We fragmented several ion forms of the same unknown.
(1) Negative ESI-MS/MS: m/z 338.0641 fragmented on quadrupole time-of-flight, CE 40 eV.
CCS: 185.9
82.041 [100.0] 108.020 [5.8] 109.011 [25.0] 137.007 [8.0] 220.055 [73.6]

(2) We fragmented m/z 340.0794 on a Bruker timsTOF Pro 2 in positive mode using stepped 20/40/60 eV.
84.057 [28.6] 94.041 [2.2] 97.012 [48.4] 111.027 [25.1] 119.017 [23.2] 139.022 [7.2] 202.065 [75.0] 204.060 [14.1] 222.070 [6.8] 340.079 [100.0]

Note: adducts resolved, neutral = 339.0714 from 338.0641 as [M-H]-; 339.0721 from 340.0794 as [M+H]+.
FORMULA: C14H17N3O3S2
FRAGMENTS: from the [M+H]+ precursor, 202.065 C7H12N3O2S+, 119.017 C4H7O2S+, 111.027 C6H7S+, 97.012 C5H5S+, 84.057 C3H6N3+
SMILES: O=C(CCc1ccsc1)Nc1ccnn1C1CCS(=O)(=O)C1
